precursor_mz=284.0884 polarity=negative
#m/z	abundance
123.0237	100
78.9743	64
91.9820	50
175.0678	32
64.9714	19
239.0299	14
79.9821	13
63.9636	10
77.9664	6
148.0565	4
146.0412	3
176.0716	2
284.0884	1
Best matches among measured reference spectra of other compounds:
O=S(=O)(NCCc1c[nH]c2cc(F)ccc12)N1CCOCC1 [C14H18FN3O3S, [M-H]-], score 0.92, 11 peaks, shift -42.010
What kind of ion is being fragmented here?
[M-H]-
Neutral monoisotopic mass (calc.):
285.0947
Formula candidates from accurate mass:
C7H11F4N7O (-1.6 ppm), C17H13F2NO (-3.0 ppm), C12H16FN3O2S (+3.3 ppm); 30 CHNOPSFCl formulas within 10 ppm
What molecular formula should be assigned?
C12H16FN3O2S
Label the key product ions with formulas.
123.0237 C10H3-; 91.9820 CH2NO2S-; 78.9743 HNO2S-
Anyone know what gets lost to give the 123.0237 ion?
C2H12FN3O2S
Report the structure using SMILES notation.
CN(C)S(=O)(=O)NCCc1c[nH]c2cc(F)ccc12
Name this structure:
{[2-(6-fluoro-1H-indol-3-yl)ethyl]sulfamoyl}dimethylamine
Instrument:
Bruker timsTOF Pro 2
Collision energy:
stepped 20/40/60 eV
CCS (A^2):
156.6
